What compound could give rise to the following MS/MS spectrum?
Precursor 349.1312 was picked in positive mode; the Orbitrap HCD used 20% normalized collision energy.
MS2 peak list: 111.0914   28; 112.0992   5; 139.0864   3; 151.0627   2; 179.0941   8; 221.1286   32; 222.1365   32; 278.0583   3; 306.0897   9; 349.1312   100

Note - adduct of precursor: [M+H]+. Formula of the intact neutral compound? C18H21ClN2O3. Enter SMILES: C1CN(CC)CCN1C(=O)c1ccc(COc2cccc(Cl)c2)o1.
